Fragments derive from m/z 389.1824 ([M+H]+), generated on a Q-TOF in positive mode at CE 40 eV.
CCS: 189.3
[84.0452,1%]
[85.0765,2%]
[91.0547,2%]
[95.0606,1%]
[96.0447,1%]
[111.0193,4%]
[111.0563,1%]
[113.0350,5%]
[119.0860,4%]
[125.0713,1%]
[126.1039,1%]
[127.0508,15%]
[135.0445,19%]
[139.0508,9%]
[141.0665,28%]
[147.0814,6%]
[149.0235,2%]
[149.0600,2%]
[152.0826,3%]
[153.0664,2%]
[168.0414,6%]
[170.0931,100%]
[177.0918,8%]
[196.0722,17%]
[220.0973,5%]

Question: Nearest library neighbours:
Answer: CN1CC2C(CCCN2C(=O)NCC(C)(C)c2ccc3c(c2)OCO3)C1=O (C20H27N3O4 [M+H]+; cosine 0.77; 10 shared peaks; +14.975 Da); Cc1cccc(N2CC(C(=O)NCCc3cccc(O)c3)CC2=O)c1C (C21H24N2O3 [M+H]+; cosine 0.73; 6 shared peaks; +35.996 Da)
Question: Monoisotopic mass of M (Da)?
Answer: 388.1747
Question: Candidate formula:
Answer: C19H24N4O5
Question: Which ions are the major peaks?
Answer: 196.0722 C8H10N3O3+, 170.0931 C7H12N3O2+, 141.0665 C6H9N2O2+, 139.0508 C6H7N2O2+, 127.0508 C5H7N2O2+
Question: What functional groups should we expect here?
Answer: imide; urea; benzene ring; pyrrolidine
Question: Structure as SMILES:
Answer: CN1C(=O)NC2(CCN(C(=O)NCC(C)(C)c3ccc4c(c3)OCO4)C2)C1=O
Question: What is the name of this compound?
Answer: N-[2-(1,3-dioxaindan-5-yl)-2-methylpropyl]-3-methyl-2,4-dioxo-1,3,7-triazaspiro[4.4]nonane-7-carboxamide
